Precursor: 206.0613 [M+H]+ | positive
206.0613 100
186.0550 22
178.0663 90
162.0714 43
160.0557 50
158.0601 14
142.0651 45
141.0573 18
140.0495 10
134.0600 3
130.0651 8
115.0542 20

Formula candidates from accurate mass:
C11H8FNO2 (+0.6 ppm), C6H11F4NS (-3.9 ppm), C6H9ClFN5 (+4.7 ppm)
State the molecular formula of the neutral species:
C11H8FNO2
Any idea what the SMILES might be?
OC(=O)c1cnc2c(F)cc(C)cc2c1
Instrument:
Orbitrap ID-X
Energy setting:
NCE 45%
